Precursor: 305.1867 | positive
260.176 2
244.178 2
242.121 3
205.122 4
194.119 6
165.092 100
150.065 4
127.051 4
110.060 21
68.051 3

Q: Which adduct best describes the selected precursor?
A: [M+H]+
Q: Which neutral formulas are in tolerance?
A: C17H24N2O3 (+2.4 ppm), C16H29ClO3 (-3.6 ppm), C12H22F2N6O (-9.5 ppm); 15 CHNOPSFCl formulas within 10 ppm
Q: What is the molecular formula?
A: C17H24N2O3
Q: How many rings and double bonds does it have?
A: 7
Q: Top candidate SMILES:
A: COc1cc(C)c(CN(C)Cc2c(C)noc2C)cc1OC
Q: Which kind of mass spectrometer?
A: Bruker timsTOF Pro 2
Q: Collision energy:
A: 20 eV
Q: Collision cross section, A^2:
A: 165.7
